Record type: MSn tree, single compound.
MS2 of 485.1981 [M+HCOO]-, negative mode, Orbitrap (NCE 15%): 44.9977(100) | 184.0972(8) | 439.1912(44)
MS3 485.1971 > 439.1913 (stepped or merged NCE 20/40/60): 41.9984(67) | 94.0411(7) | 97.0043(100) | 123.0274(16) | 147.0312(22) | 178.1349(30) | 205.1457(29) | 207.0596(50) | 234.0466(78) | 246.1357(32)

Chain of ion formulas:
C23H29N6O4S- -(CH2O2)-> C22H27N6O2S-
What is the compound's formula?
C22H28N6O2S
Translate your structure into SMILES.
CSc1ccc(CNC(=O)Cn2nc3c(N4CC(C)CC(C)C4)nccn3c2=O)cc1
